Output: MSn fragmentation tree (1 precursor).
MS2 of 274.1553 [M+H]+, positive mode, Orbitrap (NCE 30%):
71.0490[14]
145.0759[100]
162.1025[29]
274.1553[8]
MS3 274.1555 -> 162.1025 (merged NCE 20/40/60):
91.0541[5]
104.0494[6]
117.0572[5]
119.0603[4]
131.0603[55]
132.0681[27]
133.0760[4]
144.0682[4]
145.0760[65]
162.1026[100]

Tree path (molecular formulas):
C15H20N3O2+ -(C6H8O2)-> C9H12N3+
Provide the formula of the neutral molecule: C15H19N3O2. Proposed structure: O=C(CC1CCCO1)NCCc1c[nH]c2ncccc12.
